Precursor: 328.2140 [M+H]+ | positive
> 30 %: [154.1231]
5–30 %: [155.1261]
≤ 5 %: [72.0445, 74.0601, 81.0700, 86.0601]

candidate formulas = C15H26FN5O2 (-1.0 ppm), C18H25N5O (+2.5 ppm), C18H33NS2 (+3.9 ppm), C17H29NO5 (+6.6 ppm), C15H31F2NO2S (+7.2 ppm); 17 CHNOPSFCl formulas within 10 ppm
formula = C18H25N5O
precursor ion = C18H26N5O+
fragments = 154.1231 C9H16NO+; 86.0601 C4H8NO+
smiles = Cc1cccc(C)c1-n1nnnc1CN1CCOC2CCCCC21
instrument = Bruker timsTOF Pro 2
collision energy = 20/40/60 eV combined
ccs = 180.0
